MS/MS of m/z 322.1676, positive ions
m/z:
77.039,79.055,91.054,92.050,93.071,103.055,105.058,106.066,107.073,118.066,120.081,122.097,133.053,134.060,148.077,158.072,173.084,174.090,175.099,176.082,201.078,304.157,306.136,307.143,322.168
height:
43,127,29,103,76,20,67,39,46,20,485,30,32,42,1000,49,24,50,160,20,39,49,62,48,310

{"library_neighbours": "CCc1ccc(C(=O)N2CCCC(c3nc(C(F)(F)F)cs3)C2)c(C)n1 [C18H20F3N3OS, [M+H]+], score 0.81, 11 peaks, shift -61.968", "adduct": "[M+H]+", "formula": "C18H19N5O", "fragments": "175.099 C9H11N4+, 148.077 C9H10NO+, 120.081 C8H10N+", "smiles": "CC(C)c1ccc(C(=O)Nc2cccc(-c3ncn(C)n3)c2)cn1", "instrument": "Bruker timsTOF Pro 2", "collision_energy": "40 eV", "ccs": "180.7"}
